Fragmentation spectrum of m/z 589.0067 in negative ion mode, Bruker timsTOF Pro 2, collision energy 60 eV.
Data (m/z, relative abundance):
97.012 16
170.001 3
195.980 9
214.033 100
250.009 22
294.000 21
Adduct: [2M-H]-
Neutral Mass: 295.0070
Formula: C13H10ClNO3S
Smiles: O=C(Cc1cccs1)Nc1cc(Cl)cc(C(=O)O)c1
Name: 3-chloro-5-[2-(thiophen-2-yl)acetamido]benzoic acid
